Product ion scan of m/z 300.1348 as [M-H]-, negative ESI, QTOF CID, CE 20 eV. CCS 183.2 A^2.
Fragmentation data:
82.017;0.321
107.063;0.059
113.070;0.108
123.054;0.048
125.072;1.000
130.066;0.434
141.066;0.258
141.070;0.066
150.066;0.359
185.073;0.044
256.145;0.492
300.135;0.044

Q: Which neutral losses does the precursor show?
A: CO2 (carbon dioxide) to 256.145
Q: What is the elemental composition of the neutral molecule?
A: C16H19N3O3
Q: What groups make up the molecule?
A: carboxylic acid, tertiary amine, benzene ring, pyrrolidine
Q: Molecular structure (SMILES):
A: Cc1ccccc1Cc1noc(CN2CCCC2C(=O)O)n1
